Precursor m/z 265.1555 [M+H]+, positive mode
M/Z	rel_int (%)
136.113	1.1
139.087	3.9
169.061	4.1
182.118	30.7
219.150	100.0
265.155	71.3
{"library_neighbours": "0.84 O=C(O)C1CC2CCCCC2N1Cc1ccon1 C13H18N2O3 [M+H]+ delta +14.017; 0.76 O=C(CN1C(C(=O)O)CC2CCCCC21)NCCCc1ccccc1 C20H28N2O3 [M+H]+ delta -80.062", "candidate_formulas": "C11H21FN2O4 (-1.2 ppm), C14H20N2O3 (+3.1 ppm), C13H25ClO3 (-3.8 ppm), C12H17FN6 (-6.2 ppm), C14H20F4 (-7.2 ppm); 13 CHNOPSFCl formulas within 10 ppm", "formula": "C14H20N2O3", "fragments": "219.150 C13H19N2O+; 182.118 C10H16NO2+; 169.061 C7H9N2O3+", "smiles": "C12CCCCC1N(Cc1cc(C)on1)C(C(=O)O)C2", "name": "1-[(5-methyl-1,2-oxazol-3-yl)methyl]-octahydro-1H-indole-2-carboxylic acid", "instrument": "Bruker timsTOF Pro 2", "collision_energy": "20 eV", "ccs": "159.1"}
